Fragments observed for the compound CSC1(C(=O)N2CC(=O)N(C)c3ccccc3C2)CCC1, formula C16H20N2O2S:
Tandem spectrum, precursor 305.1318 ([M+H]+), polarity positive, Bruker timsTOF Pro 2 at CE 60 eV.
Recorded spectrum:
BIG PEAKS (30-100%):
120.0811 [C8H10N+] 73.0112 [C3H5S+] 91.0547 [C7H7+] 101.0424 [C5H9S+]
MID-SIZE PEAKS (5-30%):
93.0703 [C7H9+] 118.0661 [C8H8N+]
SMALL PEAKS (0-5%):
117.0579 [C8H7N+] 86.0182 [C4H6S+] 85.0112 [C4H5S+] 77.0389 [C6H5+] 132.0813 [C9H10N+] 67.0550 [C5H7+]
